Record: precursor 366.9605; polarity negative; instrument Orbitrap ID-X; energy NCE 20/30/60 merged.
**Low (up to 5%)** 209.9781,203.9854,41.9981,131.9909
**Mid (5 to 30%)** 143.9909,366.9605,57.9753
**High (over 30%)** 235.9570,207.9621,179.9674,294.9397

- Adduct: [M-H]-
- Which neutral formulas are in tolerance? C14H9ClN2O4S2 (-3.9 ppm), C11H3F2N6O3PS (-4.1 ppm), C10H6ClFN2O10 (-4.7 ppm); 72 CHNOPSFCl formulas within 5 ppm
- Proposed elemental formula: C14H9ClN2O4S2
- Notes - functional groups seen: carboxylic acid; benzene ring; thiazole; aryl chloride
- In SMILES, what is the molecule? O=C(O)CCn1c(O)c(C2=c3cc(Cl)ccc3=NC2=O)sc1=S
